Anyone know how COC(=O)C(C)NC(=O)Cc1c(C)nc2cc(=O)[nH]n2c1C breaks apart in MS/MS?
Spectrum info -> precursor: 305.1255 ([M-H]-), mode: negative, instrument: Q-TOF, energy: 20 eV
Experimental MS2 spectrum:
HIGH (> 30 %) | 305.1263 273.1001 176.0842
MID (5–30 %) | 148.0892 245.1051
Ion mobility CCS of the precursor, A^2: 171.6
